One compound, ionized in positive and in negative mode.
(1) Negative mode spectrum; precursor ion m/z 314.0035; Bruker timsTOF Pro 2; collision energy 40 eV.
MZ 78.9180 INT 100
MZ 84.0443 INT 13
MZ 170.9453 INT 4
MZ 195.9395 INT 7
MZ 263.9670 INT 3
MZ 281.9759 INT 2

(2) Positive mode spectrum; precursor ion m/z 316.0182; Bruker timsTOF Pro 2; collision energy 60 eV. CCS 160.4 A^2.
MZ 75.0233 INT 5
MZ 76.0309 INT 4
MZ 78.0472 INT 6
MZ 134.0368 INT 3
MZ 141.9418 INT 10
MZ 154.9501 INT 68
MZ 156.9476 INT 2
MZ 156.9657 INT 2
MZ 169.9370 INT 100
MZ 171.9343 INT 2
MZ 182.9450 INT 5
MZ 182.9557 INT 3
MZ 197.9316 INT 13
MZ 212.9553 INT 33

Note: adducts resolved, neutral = 315.0108 from 314.0035 as [M-H]-, 315.0109 from 316.0182 as [M+H]+.
Q: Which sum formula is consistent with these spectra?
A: C12H14BrNO4
Q: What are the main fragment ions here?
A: from the [M-H]- precursor, 263.9670 C11H7BrNO2-, 195.9395 C7H3BrNO-, 170.9453 C6H4BrO-, 84.0443 C4H6NO-, 78.9180 Br-
Q: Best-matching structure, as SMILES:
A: COc1cc(Br)ccc1C(=O)NCCCC(=O)O
